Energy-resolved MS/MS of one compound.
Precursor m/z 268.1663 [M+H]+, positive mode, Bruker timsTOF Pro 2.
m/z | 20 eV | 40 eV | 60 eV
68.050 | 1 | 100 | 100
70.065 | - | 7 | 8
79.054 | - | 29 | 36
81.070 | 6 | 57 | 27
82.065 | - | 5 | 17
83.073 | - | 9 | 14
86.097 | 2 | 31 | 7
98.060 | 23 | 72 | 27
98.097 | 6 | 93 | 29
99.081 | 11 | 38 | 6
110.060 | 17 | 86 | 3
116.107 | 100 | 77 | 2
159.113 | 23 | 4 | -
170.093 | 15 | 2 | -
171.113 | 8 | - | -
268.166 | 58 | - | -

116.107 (C6H14NO+) dominates at low energy and 68.050 (C4H6N+) at high energy.
Q: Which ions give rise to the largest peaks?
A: 170.093 C7H12N3O2+; 159.113 C7H15N2O2+; 116.107 C6H14NO+; 110.060 C6H8NO+; 99.081 C6H11O+; 98.097 C6H12N+; 98.060 C5H8NO+; 86.097 C5H12N+
Q: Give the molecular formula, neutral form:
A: C13H21N3O3
Q: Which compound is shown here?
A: 3-[(3,5-dimethyl-1,2-oxazol-4-yl)methyl]-1-(2,2-dimethyloxolan-3-yl)urea
Q: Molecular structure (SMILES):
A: C(=O)(NCc1c(C)noc1C)NC1CCOC1(C)C
